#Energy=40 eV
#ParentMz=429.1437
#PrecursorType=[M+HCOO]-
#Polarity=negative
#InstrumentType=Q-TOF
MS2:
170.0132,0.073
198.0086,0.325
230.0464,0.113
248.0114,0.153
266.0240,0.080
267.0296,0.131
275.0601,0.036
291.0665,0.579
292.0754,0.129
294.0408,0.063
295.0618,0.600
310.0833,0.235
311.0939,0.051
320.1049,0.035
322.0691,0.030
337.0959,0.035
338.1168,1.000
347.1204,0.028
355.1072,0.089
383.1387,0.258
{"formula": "C18H25ClN2O5", "name": "1-(3-chloro-5-ethoxy-4-propoxybenzoyl)-3-hydroxypiperidine-3-carboxamide", "smiles": "CCCOc1c(Cl)cc(C(=O)N2CCCC(O)(C(N)=O)C2)cc1OCC"}
